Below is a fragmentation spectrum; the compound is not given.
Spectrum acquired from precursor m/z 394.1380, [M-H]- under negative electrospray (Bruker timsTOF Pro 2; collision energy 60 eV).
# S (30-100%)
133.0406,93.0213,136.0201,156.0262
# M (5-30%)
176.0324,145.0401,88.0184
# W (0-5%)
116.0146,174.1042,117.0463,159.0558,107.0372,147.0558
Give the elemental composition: C19H20F3N3O3. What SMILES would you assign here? O=C(Nc1ccccc1N1CCC(O)CC1)c1ccnc(OCC(F)(F)F)c1.
